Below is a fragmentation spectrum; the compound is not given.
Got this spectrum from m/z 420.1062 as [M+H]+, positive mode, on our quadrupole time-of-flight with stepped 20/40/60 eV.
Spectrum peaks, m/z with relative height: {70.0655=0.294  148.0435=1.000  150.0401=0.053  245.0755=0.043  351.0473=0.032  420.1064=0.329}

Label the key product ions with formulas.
245.0755 C10H14FN2O2S+, 148.0435 C5H10NO2S+, 70.0655 C4H8N+
m/z 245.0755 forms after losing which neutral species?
C6H9NO3S
Predicted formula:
C16H22FN3O5S2
double_bond_equivalents:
7
In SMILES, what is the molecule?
CS(=O)(=O)N1CCCC1C(=O)N1CCN(S(=O)(=O)c2ccccc2F)CC1
